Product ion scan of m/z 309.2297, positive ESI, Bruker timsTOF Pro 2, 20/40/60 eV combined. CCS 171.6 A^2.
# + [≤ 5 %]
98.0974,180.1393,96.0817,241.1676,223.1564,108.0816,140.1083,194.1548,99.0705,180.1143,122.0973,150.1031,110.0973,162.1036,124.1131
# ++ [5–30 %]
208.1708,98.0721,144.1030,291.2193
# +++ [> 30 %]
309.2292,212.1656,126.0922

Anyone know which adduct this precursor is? [M+H]+. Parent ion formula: C16H29N4O2+. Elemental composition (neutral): C16H28N4O2. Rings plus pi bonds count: 5. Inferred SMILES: C1CN(CCOCC2CCC2)CC(O)(Cc2nncn2C)C1.
